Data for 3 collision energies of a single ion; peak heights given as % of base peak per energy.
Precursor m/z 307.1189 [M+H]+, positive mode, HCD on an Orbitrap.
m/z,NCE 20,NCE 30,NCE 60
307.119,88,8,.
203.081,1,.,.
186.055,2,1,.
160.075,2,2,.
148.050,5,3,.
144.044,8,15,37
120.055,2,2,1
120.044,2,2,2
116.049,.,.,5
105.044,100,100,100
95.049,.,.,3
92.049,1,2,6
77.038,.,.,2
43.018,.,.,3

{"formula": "C17H14N4O2", "smiles": "Cc1onc(-c2ccccc2)c1C(=O)NN=Cc1ccncc1"}
